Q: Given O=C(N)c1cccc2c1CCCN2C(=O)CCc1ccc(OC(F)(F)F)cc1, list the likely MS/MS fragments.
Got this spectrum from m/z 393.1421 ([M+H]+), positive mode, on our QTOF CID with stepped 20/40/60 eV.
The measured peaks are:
103.055 3
106.066 37
109.045 3
132.082 3
134.097 31
149.071 3
160.076 4
175.037 25
177.103 4
189.053 5
307.145 6
350.137 10
353.130 2
393.143 100
Ion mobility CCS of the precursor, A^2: 189.1
